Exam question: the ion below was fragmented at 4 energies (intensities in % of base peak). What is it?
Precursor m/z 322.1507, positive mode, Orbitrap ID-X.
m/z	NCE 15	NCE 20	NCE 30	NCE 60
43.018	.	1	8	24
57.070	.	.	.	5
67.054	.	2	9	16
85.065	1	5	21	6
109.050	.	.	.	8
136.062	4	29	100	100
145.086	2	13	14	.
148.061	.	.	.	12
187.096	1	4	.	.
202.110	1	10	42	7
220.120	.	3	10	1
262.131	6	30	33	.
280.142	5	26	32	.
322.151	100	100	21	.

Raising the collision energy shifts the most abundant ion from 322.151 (C14H20N5O4+) to 136.062 (C5H6N5+).
Q: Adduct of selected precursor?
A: [M+H]+
Q: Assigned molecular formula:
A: C14H19N5O4
Q: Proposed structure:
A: CC(=O)OCC(CCn1cnc2cnc(N)nc21)COC(C)=O
Q: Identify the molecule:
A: famciclovir
